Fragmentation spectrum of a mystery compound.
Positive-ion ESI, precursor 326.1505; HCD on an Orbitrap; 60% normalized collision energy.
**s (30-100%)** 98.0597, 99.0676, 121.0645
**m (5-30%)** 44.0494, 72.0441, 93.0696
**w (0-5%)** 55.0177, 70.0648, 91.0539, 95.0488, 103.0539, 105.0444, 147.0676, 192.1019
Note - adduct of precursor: [M+H]+
MONOISOTOPIC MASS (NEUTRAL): 325.1426
What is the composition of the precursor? C18H20N3O3+
Annotate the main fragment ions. 121.0645 C8H9O+; 99.0676 C5H9NO+; 98.0597 C5H8NO+
Peak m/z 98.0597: C5H8NO+
Which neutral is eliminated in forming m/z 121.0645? C10H11N3O2
What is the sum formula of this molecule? C18H19N3O3
Degrees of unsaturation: 11
Groups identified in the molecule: amide; benzene ring; furan; pyrazole
Proposed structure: o1ccc(-c2cnn(CCNC(=O)C(C)Oc3ccccc3)c2)c1
